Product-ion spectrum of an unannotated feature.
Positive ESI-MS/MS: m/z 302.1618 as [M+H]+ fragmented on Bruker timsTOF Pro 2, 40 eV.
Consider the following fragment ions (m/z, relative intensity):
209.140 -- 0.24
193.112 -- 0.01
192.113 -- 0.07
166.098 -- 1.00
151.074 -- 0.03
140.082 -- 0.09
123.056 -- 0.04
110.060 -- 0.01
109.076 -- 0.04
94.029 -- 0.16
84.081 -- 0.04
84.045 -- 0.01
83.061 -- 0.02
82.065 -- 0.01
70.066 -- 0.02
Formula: C15H19N5O2
Smiles: C1CN(C(=O)c2ccc[nH]2)CCN1c1nc(C)cc(OC)n1
Name: 4-methoxy-6-methyl-2-[4-(1H-pyrrole-2-carbonyl)piperazin-1-yl]pyrimidine
